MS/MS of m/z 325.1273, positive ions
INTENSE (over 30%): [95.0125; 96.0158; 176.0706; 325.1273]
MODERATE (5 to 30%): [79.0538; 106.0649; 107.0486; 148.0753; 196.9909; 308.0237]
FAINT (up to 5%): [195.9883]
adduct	[M+Na]+
formula	C15H18N4O3
class	Carboxylic acid derivatives
groups	amide
smiles	O=C(NCc1noc(C2CCCC2)n1)c1coc(C2CC2)n1
instrument	Orbitrap ID-X
collision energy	stepped or merged NCE 20/30/60
